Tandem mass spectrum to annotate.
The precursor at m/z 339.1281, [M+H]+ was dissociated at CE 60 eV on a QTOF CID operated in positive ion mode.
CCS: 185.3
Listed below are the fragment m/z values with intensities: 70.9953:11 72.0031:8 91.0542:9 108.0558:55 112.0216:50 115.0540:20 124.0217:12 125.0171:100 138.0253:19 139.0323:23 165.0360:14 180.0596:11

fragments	180.0596 C8H10N3S+, 125.0171 C5H5N2S+, 115.0540 C9H7+, 91.0542 C7H7+
formula	C18H18N4OS
rdbe	12
groups	amide, benzene ring, pyrazole, thiazole
smiles	Cc1nc(-c2cnn(C)c2)sc1C(=O)NC1(c2ccccc2)CC1
